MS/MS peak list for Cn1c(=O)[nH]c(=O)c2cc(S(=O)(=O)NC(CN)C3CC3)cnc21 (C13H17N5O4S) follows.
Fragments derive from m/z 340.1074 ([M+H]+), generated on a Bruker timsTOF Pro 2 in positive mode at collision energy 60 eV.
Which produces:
above 30% of base peak | 82.0659 84.0810
5-30% | 67.0552 68.0502 69.0577 80.0133 105.0452 107.0254 121.0403 133.0275 133.0403 134.0474 135.0195 148.0512 149.0361 176.0474
Collision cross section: 195.6
